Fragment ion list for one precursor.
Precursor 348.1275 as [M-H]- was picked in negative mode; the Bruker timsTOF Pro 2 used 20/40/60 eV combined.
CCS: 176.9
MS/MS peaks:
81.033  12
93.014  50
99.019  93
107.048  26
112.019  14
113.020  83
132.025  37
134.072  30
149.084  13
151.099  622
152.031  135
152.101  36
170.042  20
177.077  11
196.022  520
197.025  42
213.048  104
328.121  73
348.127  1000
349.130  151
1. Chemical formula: C16H17F2N5O2
2. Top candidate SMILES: O=C(NCC(=O)N1CCCCC1c1nc[nH]n1)c1cc(F)cc(F)c1
3. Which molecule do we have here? 3,5-difluoro-N-{2-oxo-2-[2-(1H-1,2,4-triazol-3-yl)piperidin-1-yl]ethyl}benzamide
